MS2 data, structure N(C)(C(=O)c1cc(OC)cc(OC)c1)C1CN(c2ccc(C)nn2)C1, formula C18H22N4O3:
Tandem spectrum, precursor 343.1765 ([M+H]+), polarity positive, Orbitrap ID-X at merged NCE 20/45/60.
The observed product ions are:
{343.176, 100} (C18H23N4O3+)
{178.086, 4} (C10H12NO2+)
{165.054, 22} (C9H9O3+)
{155.070, 8}
{148.087, 89} (C8H10N3+)
{122.036, 4}
{121.076, 5} (C7H9N2+)
{93.044, 4} (C5H5N2+)
